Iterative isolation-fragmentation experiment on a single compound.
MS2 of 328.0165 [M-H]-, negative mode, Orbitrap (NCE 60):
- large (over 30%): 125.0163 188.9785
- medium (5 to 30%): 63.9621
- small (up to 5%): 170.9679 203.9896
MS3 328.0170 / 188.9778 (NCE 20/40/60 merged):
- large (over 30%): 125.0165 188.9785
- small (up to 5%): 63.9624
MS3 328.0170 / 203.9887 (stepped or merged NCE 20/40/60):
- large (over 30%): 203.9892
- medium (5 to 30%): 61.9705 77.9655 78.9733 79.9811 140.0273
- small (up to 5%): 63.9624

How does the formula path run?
C12H11ClN3O4S-, minus C5H5N3O2 gives C7H6ClO2S-
C12H11ClN3O4S-, minus C5H4N2O2 gives C7H7ClNO2S-
Neutral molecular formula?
C12H12ClN3O4S
Suggested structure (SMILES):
c1(C)cc(Cl)ccc1S(=O)(=O)Nc1cnn(CC(=O)O)c1
